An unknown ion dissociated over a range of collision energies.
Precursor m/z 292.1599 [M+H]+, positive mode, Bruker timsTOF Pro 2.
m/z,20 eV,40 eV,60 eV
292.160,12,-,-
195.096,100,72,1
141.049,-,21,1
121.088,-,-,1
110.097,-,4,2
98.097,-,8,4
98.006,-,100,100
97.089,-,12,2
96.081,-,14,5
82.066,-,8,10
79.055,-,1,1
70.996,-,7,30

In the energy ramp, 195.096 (C10H15N2S+) starts as the base peak and 98.006 (C4H4NS+) ends as it.
- Top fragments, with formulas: 195.096 C10H15N2S+; 141.049 C6H9N2S+; 98.006 C4H4NS+; 97.089 C6H11N+; 96.081 C6H10N+
- Composition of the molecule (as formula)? C14H21N5S
- Title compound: 2-[(3,5-dimethyl-1H-1,2,4-triazol-1-yl)methyl]-1-[(1,3-thiazol-4-yl)methyl]piperidine
- Compound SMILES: C1CCCC(Cn2nc(C)nc2C)N1Cc1cscn1
